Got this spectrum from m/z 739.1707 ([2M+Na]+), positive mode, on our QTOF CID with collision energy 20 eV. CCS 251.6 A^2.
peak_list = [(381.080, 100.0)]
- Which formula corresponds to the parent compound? C14H16F2N4O3S
